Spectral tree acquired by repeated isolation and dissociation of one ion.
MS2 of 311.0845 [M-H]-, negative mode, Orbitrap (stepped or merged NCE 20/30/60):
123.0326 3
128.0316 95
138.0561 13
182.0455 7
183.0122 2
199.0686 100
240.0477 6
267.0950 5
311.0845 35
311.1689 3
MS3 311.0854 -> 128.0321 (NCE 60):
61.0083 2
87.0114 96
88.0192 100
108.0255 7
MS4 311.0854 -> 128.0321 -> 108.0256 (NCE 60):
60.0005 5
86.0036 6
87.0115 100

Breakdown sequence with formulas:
C14H13F2N2O4- -(C8H9NO4)-> C6H4F2N- -(FH)-> C6H3FN-
Top-ranked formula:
C14H14F2N2O4
Proposed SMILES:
CN(CC(=O)Nc1cc(F)cc(F)c1)C(=O)C1CC1C(=O)O
